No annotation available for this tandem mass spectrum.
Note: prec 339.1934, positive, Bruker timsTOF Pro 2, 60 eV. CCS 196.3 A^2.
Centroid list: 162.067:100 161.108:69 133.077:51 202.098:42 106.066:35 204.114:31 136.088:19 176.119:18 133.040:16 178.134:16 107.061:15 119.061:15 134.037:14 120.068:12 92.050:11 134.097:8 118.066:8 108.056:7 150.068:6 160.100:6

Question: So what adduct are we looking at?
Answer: [M+H]+
Question: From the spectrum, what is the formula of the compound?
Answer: C18H22N6O
Question: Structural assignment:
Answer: C1(c2ncc(NC(=O)NCc3ccc(N4CCCC4)nc3)cn2)CC1
